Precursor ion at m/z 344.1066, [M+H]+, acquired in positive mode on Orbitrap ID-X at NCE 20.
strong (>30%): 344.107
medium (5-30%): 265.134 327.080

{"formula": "C17H17N3O3S", "precursor_ion": "C17H18N3O3S+", "smiles": "COc1ccc2c(-c3ccc(CNS(N)(=O)=O)cc3)ccnc2c1", "name": "Enpp-1-IN-1"}
